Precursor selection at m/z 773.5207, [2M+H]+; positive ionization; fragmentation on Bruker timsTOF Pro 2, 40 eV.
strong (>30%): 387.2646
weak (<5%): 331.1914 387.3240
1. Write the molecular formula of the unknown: C23H34N2O3
